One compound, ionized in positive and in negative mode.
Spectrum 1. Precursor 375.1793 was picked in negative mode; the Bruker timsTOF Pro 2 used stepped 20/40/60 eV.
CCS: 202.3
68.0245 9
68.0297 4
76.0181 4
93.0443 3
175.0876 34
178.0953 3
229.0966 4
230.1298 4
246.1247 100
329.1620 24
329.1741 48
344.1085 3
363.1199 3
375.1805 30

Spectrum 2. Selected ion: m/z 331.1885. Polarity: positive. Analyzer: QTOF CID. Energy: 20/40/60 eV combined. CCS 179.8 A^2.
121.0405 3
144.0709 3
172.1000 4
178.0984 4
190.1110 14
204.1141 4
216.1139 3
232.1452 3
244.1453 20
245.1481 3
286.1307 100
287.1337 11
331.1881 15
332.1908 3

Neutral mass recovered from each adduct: 330.1811 from 375.1793 as [M+HCOO]-; 330.1812 from 331.1885 as [M+H]+.
Empirical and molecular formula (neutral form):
C16H22N6O2
Write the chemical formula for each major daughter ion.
from the [M+HCOO]- precursor, 329.1741 C16H21N6O2-, 246.1247 C13H16N3O2-, 230.1298 C13H16N3O-, 175.0876 C10H11N2O-, 68.0245 C2H2N3-
What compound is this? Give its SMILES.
CCNC(=O)c1ccc(N2CCCC(O)(Cn3ccnn3)C2)nc1
